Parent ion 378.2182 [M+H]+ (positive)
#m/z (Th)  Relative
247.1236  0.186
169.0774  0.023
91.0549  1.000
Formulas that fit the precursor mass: C16H32F4NO2P (+0.6 ppm), C17H33Cl2N5 (-1.0 ppm), C23H27N3O2 (+1.6 ppm), C17H29F2N3O4 (-4.5 ppm), C16H24FN9O (+5.7 ppm); 44 CHNOPSFCl formulas within 10 ppm. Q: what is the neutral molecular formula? C23H27N3O2. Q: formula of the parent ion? C23H28N3O2+. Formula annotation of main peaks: 247.1236 C17H15N2+, 91.0549 C7H7+. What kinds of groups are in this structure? alcohol; secondary amine; benzene ring; pyrazole. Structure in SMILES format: OC1(CNCc2cn(Cc3ccccc3)nc2-c2ccccc2)CCOCC1. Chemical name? 4-({[(1-benzyl-3-phenyl-1H-pyrazol-4-yl)methyl]amino}methyl)oxan-4-ol. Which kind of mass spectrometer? Bruker timsTOF Pro 2. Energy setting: 40 eV. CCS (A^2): 196.1.
